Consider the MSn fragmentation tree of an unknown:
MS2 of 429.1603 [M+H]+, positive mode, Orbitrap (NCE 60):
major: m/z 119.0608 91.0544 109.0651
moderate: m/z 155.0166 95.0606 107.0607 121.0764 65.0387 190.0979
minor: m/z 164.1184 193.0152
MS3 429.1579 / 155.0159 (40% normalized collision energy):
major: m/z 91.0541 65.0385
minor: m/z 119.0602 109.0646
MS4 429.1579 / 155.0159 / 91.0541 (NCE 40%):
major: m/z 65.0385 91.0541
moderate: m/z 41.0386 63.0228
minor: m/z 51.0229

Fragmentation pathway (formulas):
C21H25N4O4S+, minus C14H18N4O2 gives C7H7O2S+, minus O2S gives C7H7+
Formula	C21H24N4O4S
Name	1-(4-METHYLBENZENESULFONYL)-5-[4-(PYRIDIN-2-YL)PIPERAZINE-1-CARBONYL]PYRROLIDIN-2-ONE
Smiles	Cc1ccc(S(=O)(=O)N2C(=O)CCC2C(=O)N2CCN(c3ccccn3)CC2)cc1
